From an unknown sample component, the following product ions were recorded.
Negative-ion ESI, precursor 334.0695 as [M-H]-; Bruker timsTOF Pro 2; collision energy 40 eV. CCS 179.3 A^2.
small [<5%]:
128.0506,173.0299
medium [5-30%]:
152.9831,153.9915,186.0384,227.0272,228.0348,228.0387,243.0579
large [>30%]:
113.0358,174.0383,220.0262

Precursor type [M-H]-; M(neutral) = 334.0695 + 1.0073 = 335.0768 Da.
For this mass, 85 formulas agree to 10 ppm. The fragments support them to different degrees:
C7H10F5N7O3 +0.7 ppm, 96%
C8H14F4N5O3P -0.8 ppm, 100%
C9H16F3N3O5S +1.5 ppm, 91%
C15H17N3O2S2 +1.7 ppm, 100%
C10H9F4N7O2 +4.2 ppm, 96%
Parsimony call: C15H17N3O2S2 (+1.7 ppm, RDBE 9) beats C8H14F4N5O3P, which covers the fragments equally but needs more heteroatom kinds.
Fragment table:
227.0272 C12H7N2OS-, loss of C3H9NOS
220.0262 C11H10NS2-, loss of C4H6N2O2
186.0384 C11H8NS-, loss of C4H8N2O2S
174.0383 C10H8NS-, loss of C5H8N2O2S
153.9915 C7H6S2-, loss of C8H10N3O2
152.9831 C7H5S2-, loss of C8H11N3O2
113.0358 C4H5N2O2-, loss of C11H11NS2
Structural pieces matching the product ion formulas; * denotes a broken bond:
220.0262 *c1c(-n2cccc2)sc2c1CCSC2
153.9915 *c1sc2c(c1*)CCSC2
152.9831 *c1sc2c(c1*)CCSC2
113.0358 *C(=O)NCC(=O)NC
Which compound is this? N-methyl-2-{[2-(1H-pyrrol-1-yl)-4H,5H,7H-thieno[2,3-c]thiopyran-3-yl]formamido}acetamide, C15H17N3O2S2, SMILES O=C(CNC(=O)c1c(-n2cccc2)sc2c1CCSC2)NC.
